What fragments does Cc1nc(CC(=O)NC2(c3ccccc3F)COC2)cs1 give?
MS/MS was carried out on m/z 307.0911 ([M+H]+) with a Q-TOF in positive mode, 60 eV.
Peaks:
70.996, 39; 77.039, 73; 101.039, 28; 103.055, 92; 109.046, 26 "C7H6F+"; 112.022, 100; 121.046, 12 "C8H6F+"; 133.045, 14 "C9H6F+"
